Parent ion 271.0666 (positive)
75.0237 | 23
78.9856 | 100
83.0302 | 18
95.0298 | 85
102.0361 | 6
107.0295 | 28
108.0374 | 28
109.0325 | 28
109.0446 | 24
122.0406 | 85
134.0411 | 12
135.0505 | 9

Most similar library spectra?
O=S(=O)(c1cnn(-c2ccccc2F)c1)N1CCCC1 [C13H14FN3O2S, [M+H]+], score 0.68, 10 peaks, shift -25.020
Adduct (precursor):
[M+H]+
Formulas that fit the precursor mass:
C9H18O5S2 (-0.9 ppm), C10H11FN4O2S (+2.4 ppm), C9H16ClFN2O2S (-4.4 ppm); 33 CHNOPSFCl formulas within 10 ppm
So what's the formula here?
C10H11FN4O2S
Structure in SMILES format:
CS(=O)(=O)CCn1nnc(-c2cccc(F)c2)n1
Instrument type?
Bruker timsTOF Pro 2
CE:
60 eV
